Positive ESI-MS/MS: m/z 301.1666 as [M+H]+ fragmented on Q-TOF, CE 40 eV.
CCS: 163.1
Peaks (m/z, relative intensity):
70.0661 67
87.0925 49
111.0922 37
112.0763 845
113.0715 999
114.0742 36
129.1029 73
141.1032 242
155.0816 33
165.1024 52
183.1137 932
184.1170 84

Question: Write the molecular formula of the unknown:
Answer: C16H20N4O2
Question: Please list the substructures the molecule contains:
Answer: amide, benzene ring, piperazine, imidazole
Question: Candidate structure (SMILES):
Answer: C(Cn1cnc2ccccc21)C(=O)N1CCN(C(C)=O)CC1
